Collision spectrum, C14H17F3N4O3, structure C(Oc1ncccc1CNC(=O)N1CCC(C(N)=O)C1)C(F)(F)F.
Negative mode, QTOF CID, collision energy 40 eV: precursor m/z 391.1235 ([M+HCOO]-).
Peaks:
<Mz>98.061 110.038 113.072 117.047 139.052 147.036 171.057 181.078</Mz>
<int>2 3 100 5 5 5 8 38</int>
<ann>"C5H8NO-" "" "C5H9N2O-" "" "" "" "C10H7N2O-" ""</ann>
Ion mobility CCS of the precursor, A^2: 187.7
